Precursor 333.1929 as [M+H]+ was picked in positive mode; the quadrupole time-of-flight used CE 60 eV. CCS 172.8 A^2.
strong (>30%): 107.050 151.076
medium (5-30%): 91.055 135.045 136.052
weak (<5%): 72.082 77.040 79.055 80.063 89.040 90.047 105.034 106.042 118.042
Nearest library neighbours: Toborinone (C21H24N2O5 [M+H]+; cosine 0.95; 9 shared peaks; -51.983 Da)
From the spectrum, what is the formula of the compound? C17H24N4O3
Which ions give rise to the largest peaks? 151.076 C9H11O2+, 136.052 C6H6N3O+, 135.045 C8H7O2+, 107.050 C7H7O+, 106.042 C5H4N3+, 91.055 C7H7+, 90.047 C7H6+, 77.040 C6H5+
Diagnostic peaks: 107.050 = hydroxybenzyl; 91.055 = benzyl/tropylium; 77.040 = phenyl
SMILES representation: COc1ccc(CCC(=O)NC(C)C(C)n2cncn2)cc1OC
